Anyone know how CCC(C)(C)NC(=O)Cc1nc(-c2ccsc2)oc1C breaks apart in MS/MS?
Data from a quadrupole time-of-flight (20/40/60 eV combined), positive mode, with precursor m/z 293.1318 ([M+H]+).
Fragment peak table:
223.054/100,178.033/79,110.007/36,206.028/29,293.133/11,205.044/2.
